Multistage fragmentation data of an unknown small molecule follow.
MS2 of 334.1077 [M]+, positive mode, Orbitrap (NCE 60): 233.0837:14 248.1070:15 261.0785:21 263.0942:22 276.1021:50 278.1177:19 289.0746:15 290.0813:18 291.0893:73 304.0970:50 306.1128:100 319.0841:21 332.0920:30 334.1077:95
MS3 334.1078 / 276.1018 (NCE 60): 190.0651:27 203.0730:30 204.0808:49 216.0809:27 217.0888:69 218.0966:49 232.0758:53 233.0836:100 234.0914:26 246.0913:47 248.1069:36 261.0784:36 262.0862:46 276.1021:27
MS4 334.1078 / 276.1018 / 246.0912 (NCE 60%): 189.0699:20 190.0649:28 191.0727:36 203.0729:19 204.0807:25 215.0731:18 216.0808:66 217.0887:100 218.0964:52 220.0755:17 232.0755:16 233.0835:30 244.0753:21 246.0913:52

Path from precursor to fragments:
C20H16NO4+, minus C2H2O2 gives C18H14NO2+, minus CH2O gives C17H12NO+
- Identify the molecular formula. C20H16NO4+
- Biosynthetic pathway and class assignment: Alkaloids / Tyrosine alkaloids / Protoberberine alkaloids
- SMILES: Cc1c2[n+](cc3c4c(ccc13)OCO4)CCc1cc3c(cc1-2)OCO3
- Any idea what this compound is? Corysamine
- Organism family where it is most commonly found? Papaveraceae
